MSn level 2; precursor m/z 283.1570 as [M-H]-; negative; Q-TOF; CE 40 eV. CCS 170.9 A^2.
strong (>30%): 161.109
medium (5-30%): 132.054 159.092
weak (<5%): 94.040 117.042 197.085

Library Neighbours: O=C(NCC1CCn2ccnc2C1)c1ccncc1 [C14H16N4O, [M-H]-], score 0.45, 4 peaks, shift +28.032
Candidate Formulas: C16H20N4O (+2.0 ppm), C13H21FN4O2 (-2.0 ppm), C12H25FO6 (+2.7 ppm); 17 CHNOPSFCl formulas within 10 ppm
Formula: C16H20N4O
Precursor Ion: C16H19N4O-
Groups: amide, aniline nitrogen, benzene ring, pyrazole
Smiles: CC(=O)N1CC(C)CN(Cc2cc[nH]n2)c2ccccc21
